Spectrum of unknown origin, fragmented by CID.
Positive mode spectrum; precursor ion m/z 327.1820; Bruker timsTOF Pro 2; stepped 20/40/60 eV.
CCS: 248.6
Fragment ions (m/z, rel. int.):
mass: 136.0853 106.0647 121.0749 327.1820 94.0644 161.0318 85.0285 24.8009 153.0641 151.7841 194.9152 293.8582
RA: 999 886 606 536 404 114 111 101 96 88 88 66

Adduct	[M+H]+
Formula	C18H22N4O2
Smiles	CN(C)c1ccc(CNC(=O)C2NCCOc3ccccc32)cn1
